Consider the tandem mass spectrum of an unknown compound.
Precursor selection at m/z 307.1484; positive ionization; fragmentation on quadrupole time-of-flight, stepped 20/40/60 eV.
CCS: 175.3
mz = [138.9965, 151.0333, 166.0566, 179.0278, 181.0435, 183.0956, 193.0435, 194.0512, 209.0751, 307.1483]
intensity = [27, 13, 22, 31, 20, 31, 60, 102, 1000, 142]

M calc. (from [M+H]+): 307.1484 - 1.0073 = 306.1411 Da
33 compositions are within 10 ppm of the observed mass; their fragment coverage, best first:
C16H22N2O2S +3.0 ppm, 100%
C15H24ClFO3 +4.3 ppm, 95%
C9H19FN8OS +8.1 ppm, 93%
C11H23ClN6S +5.8 ppm, 81%
Of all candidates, C16H22N2O2S explains the product ions best (+3.0 ppm, RDBE 7).
Consistent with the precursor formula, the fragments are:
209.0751 C10H13N2OS+, loss of C6H10O
194.0512 C9H10N2OS+, loss of C7H13O
193.0435 C9H9N2OS+, loss of C7H14O
183.0956 C9H15N2S+, loss of C7H8O2
179.0278 C8H7N2OS+, loss of C8H16O
Structural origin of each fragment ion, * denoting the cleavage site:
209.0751 *C(=O)Nc1nc2c(s1)CCCC2(C)C
183.0956 *Nc1nc2c(s1)CCCC2(C)C
Hit: rac-(2R,3S)-N-(4,4-dimethyl-4,5,6,7-tetrahydro-1,3-benzothiazol-2-yl)-2-ethenyloxolane-3-carboxamide, C16H22N2O2S, C=CC1OCCC1C(=O)Nc1nc2c(s1)CCCC2(C)C
